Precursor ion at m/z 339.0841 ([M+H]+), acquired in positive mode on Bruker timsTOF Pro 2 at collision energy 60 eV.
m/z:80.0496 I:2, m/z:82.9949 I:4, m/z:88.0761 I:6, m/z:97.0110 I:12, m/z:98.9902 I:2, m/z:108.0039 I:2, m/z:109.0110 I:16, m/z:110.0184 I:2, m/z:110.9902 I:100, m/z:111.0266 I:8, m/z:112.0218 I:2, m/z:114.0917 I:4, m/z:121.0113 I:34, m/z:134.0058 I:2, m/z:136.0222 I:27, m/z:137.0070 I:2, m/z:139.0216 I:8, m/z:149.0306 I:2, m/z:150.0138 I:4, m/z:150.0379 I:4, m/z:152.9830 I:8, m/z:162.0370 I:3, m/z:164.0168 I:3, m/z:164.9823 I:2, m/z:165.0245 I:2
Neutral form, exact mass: 338.0759
What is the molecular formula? C15H18N2O3S2
Identify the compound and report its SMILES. CC(SCc1cc(-c2cccs2)on1)C(=O)N1CCOCC1
Which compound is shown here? 1-(morpholin-4-yl)-2-({[5-(thiophen-2-yl)-1,2-oxazol-3-yl]methyl}sulfanyl)propan-1-one
